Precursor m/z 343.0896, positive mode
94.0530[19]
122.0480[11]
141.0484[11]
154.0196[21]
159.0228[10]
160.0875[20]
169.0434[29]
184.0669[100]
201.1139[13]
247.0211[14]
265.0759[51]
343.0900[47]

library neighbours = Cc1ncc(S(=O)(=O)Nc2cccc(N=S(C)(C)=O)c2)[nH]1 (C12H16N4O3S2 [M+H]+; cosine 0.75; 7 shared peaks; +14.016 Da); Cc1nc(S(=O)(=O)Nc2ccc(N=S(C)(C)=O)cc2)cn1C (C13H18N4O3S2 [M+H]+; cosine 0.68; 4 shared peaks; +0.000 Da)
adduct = [M+H]+
formula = C13H18N4O3S2
fragments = 247.0211 C8H11N2O3S2+; 184.0669 C8H12N2OS+; 169.0434 C7H9N2OS+; 141.0484 C6H9N2S+; 94.0530 C5H6N2+
groups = aniline nitrogen; sulfonamide; benzene ring; imidazole
smiles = Cc1nc(S(=O)(=O)Nc2cccc(N=S(C)(C)=O)c2)cn1C
instrument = Bruker timsTOF Pro 2
collision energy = 20/40/60 eV combined
ccs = 172.1
